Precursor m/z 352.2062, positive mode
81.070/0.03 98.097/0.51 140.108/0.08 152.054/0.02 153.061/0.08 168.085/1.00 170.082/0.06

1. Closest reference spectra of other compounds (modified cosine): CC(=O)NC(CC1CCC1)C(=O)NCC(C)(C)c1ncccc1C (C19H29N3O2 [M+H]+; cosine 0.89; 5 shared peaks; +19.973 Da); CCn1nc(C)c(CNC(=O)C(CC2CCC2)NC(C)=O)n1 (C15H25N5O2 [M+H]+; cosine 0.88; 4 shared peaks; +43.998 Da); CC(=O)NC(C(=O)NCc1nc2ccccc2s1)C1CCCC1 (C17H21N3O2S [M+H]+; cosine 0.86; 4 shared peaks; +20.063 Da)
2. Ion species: [M+H]+
3. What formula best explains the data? C18H29N3O2S
4. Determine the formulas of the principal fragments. 168.085 C9H14NS+; 153.061 C8H11NS+; 140.108 C8H14NO+; 98.097 C6H12N+
5. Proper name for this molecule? (2R)-N-[1-(4-tert-butyl-1,3-thiazol-2-yl)ethyl]-3-cyclobutyl-2-acetamidopropanamide
6. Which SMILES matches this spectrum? CC(=O)NC(CC1CCC1)C(=O)NC(C)c1nc(C(C)(C)C)cs1
7. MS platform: Bruker timsTOF Pro 2
8. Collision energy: 40 eV
9. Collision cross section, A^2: 185.3
